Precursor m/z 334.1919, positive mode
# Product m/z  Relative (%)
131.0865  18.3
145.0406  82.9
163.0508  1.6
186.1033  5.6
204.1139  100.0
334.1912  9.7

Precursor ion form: [M+H]+
Determine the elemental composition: C21H23N3O
Please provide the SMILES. CCCN(C(=O)c1cccc2cn[nH]c12)C1CCc2ccccc2C1
Instrument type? Bruker timsTOF Pro 2
CE: 20 eV
Collision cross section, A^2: 180.6
